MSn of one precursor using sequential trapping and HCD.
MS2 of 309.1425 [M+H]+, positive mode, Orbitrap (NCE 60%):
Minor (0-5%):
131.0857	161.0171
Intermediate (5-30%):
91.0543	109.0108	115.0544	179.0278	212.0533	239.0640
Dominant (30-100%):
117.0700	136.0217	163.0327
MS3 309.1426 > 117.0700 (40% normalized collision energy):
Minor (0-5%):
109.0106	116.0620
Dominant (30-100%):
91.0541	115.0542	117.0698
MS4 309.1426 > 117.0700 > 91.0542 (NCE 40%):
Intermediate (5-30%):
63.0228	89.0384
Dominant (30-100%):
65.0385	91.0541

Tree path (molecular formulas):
C19H21N2S+ -(C10H12N2S)-> C9H9+ -(C2H2)-> C7H7+
FORMULA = C19H20N2S
SMILES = CC(C)C1CN2C(=NC1c1ccccc1)Sc1ccccc12
